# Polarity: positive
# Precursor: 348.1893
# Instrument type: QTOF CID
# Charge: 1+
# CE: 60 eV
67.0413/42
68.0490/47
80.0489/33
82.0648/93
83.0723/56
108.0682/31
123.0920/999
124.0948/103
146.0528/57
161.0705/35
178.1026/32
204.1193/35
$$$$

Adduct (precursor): [M+H]+. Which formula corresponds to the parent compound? C19H23F2N3O. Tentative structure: C(C)(C(=O)N1CCC(F)(c2cc(C)cc(F)c2)C1)c1c(C)n[nH]c1C.
